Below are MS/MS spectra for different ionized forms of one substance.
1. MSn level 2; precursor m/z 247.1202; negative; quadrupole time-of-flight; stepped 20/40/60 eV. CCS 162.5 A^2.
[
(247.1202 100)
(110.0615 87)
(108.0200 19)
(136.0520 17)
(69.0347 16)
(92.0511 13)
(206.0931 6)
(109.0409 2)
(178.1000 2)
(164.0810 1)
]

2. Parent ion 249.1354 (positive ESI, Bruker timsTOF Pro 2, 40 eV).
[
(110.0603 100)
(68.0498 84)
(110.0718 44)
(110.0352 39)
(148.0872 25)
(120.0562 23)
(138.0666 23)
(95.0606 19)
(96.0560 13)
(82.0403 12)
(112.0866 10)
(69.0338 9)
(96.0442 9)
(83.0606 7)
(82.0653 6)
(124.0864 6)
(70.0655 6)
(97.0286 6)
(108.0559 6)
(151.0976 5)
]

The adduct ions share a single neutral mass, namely 248.1275 from 247.1202 as [M-H]-, 248.1281 from 249.1354 as [M+H]+.
{"formula": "C12H16N4O2", "fragments": "from the [M-H]- precursor, 136.0520 C6H6N3O-; 110.0615 C6H8NO-; 108.0200 C4H2N3O-; 92.0511 C6H6N-", "smiles": "CCn1cc(NC(=O)Cc2c(C)noc2C)cn1", "name": "2-(3,5-dimethyl-1,2-oxazol-4-yl)-N-(1-ethyl-1H-pyrazol-4-yl)acetamide"}
